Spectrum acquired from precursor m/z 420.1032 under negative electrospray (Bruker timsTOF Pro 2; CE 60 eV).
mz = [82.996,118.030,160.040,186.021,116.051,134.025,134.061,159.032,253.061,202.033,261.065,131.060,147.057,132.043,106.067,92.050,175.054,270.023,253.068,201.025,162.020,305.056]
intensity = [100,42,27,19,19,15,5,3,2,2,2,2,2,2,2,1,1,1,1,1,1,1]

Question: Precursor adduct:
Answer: [M-H]-
Question: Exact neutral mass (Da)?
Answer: 421.1096
Question: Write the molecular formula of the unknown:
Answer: C22H19N3O4S
Question: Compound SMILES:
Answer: s1cccc1C(=O)Nc1cccc(C(=O)N2CC(C(=O)NC)Oc3ccccc32)c1
Question: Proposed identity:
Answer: N-methyl-4-[3-(thiophene-2-amido)benzoyl]-3,4-dihydro-2H-1,4-benzoxazine-2-carboxamide
